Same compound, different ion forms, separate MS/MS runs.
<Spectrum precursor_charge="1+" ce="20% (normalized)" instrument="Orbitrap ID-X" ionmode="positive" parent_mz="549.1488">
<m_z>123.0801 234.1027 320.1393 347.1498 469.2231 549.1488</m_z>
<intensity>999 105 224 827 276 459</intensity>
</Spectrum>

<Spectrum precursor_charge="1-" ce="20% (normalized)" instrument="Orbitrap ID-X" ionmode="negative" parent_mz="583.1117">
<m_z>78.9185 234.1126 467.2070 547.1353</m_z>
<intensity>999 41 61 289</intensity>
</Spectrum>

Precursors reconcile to 548.1415 from 549.1488 as [M+H]+; 548.1423 from 583.1117 as [M+Cl]-.
Q: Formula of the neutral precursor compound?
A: C28H29BrN4O3
Q: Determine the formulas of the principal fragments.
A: from the [M+H]+ precursor, 469.2231 C28H29N4O3+, 320.1393 C19H18N3O2+, 234.1027 C15H12N3+
Q: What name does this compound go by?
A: Zaurategrast ethyl ester
Q: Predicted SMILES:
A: c1cc(CC(NC2=C(Br)C(=O)C23CCCCC3)C(=O)OCC)ccc1Nc1nccc2ccncc12
